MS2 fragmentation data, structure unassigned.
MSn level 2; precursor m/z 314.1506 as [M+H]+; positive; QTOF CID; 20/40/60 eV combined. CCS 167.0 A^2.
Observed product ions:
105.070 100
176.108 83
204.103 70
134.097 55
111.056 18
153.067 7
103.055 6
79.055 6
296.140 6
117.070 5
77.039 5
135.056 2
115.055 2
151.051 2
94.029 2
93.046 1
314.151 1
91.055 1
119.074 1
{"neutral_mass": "313.1426", "precursor_ion": "C17H20N3O3+", "fragments": "204.103 C12H14NO2+; 176.108 C11H14NO+; 134.097 C9H12N+; 111.056 C5H7N2O+; 105.070 C8H9+", "diagnostic_ions": "77.039 = phenyl", "formula": "C17H19N3O3", "rdbe": "10", "groups": "amide; phenol; benzene ring; pyridine", "smiles": "CC(=O)N(CCc1ccccc1)CC(=O)Nc1ncccc1O"}
